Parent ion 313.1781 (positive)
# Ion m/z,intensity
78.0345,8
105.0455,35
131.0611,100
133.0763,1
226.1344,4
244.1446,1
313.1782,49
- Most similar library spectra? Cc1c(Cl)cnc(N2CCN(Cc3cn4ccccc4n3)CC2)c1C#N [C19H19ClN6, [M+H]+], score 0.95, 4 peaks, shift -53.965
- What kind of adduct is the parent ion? [M+H]+
- Neutral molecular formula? C16H20N6O
- What's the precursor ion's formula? C16H21N6O+
- Which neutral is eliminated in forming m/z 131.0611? C8H14N4O
- Best-matching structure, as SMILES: OC1(Cn2ccnn2)CCCN(Cc2cn3ccccc3n2)C1
- MS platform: Bruker timsTOF Pro 2
- Energy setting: 20/40/60 eV combined
- CCS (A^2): 168.6
